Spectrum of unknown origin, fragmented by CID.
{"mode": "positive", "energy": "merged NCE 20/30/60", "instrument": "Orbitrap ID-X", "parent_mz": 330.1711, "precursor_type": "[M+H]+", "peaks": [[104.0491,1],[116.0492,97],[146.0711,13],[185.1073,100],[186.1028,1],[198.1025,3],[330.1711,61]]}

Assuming [M+H]+, what neutral mass results? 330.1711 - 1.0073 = 329.1638 Da.
Accurate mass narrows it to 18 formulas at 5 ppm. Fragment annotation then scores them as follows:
C20H19N5 -0.7 ppm, 100%
C12H23N7O2S +1.3 ppm, 52%
C10H25FN5O4P +3.1 ppm, 47%
C10H28N5O3PS -3.7 ppm, 47%
C17H20FN5O -4.1 ppm, 100%
Candidate C20H19N5 preferred (-0.7 ppm, RDBE 14); candidates such as C17H20FN5O achieve the same coverage only with more heteroatom kinds.
Here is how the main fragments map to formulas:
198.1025 C12H12N3+, loss of C8H8N2
185.1073 C12H13N2+, loss of C8H7N3
146.0711 C8H8N3+, loss of C12H12N2
116.0492 C8H6N+, loss of C12H14N4
Cleaved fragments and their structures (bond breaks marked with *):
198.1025 *CCCC(*)c1nc(-c2ccccc2)n[nH]1
185.1073 *C1CCCN1Cc1ccc(C#N)cc1
146.0711 *c1nc(-c2ccccc2)n[nH]1
116.0492 *Cc1ccc(C#N)cc1
The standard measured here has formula C20H19N5 and structure N#Cc1ccc(CN2CCCC2c2nc(-c3ccccc3)n[nH]2)cc1.
